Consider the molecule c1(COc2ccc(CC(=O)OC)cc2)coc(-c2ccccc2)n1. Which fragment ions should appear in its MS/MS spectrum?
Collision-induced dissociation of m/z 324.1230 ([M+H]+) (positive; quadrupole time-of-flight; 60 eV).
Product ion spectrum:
[(77.0386 25)  (102.0467 2)  (103.0547 100)  (104.0496 4)  (130.0657 7)]
Ion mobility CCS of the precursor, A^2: 169.9
